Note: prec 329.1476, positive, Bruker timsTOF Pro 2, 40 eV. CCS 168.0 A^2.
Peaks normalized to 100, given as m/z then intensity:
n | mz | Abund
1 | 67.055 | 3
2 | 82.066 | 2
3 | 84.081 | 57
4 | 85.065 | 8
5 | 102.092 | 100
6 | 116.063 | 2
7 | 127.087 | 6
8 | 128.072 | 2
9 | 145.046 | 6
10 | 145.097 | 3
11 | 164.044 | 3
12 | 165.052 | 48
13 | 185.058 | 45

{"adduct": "[M+H]+", "neutral_mass": "328.1399", "formula": "C16H19F3N2O2", "smiles": "O=C(NC1(C(F)(F)F)CCc2ccccc21)N1CCCC1CO"}
